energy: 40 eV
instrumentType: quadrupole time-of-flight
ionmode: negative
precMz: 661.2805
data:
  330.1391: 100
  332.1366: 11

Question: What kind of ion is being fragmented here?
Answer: [2M-H]-
Question: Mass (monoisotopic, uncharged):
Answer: 331.1451
Question: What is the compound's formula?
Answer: C18H22ClN3O
Question: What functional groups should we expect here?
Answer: amide, benzene ring, pyrazole, aryl chloride
Question: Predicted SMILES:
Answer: Cc1cc(CC(=O)NC2(c3ccc(Cl)cc3)CCCCC2)n[nH]1
